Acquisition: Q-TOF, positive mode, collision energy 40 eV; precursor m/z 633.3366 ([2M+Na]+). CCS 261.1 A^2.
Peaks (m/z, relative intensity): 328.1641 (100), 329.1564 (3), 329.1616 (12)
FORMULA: C16H23N3O3
FRAGMENTS: 328.1641 C16H23N3NaO3+
